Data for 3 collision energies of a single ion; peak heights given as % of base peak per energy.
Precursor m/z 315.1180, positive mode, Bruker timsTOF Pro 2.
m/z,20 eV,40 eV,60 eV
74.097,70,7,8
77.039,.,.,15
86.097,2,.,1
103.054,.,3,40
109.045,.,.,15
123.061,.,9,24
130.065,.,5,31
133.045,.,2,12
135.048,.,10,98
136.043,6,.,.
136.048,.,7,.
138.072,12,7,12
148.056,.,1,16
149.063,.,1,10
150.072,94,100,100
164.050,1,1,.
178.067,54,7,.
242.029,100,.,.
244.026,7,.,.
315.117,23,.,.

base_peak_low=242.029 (C10H9FNO3S+); base_peak_high=150.072 (C9H9FN+)
ADDUCT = [M+H]+
FRAGMENTS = 242.029 C10H9FNO3S+; 178.067 C10H9FNO+; 150.072 C9H9FN+; 148.056 C9H7FN+; 138.072 C8H9FN+; 135.048 C5H11O2S+; 130.065 C9H8N+; 123.061 C8H8F+
FORMULA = C14H19FN2O3S
SMILES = C1CN(C(=O)CS(=O)(=O)N(CC)CC)c2cc(F)ccc21
